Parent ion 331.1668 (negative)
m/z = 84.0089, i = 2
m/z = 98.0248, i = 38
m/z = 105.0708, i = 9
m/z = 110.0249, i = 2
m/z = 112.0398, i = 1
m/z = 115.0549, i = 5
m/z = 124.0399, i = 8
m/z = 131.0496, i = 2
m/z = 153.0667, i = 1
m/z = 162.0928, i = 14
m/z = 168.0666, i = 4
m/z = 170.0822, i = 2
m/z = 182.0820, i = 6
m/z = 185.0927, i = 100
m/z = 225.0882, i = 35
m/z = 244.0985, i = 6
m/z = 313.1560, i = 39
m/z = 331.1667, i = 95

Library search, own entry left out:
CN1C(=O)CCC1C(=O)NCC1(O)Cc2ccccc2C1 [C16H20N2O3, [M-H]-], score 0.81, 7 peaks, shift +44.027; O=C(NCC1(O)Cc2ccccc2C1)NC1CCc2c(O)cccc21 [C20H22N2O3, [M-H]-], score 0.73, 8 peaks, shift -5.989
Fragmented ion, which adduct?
[M-H]-
Candidate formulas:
C18H24N2O4 (+1.4 ppm), C15H25FN2O5 (-2.0 ppm), C13H25ClN6O2 (+4.0 ppm); 34 CHNOPSFCl formulas within 10 ppm
Give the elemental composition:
C18H24N2O4
Which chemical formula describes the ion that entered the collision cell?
C18H23N2O4-
Which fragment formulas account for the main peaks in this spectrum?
313.1560 C18H21N2O3-; 185.0927 C8H13N2O3-; 98.0248 C4H4NO2-
Suggested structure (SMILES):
COCCN1CC(C(=O)NCC2(O)Cc3ccccc3C2)CC1=O
Structure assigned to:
N-[(2-hydroxy-2,3-dihydro-1H-inden-2-yl)methyl]-1-(2-methoxyethyl)-5-oxopyrrolidine-3-carboxamide
MS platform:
Bruker timsTOF Pro 2
Which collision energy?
20/40/60 eV combined
Collision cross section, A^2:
196.1
